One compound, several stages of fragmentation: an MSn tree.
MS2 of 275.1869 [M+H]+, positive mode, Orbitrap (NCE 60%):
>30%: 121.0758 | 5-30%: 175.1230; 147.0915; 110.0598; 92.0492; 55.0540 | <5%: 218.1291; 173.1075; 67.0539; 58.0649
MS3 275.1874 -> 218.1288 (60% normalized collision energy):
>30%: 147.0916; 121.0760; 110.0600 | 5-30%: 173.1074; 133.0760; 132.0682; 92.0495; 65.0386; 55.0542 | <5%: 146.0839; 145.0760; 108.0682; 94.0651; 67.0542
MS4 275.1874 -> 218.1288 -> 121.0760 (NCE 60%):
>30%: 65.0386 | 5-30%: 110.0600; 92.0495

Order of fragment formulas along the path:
C15H23N4O+ -(C3H7N)-> C12H16N3O+ -(C5H7NO)-> C7H9N2+
Question: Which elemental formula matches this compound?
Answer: C15H22N4O
Question: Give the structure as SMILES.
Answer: Cc1cccc(N2CCC(NC(=O)NC3CC3)CC2)n1
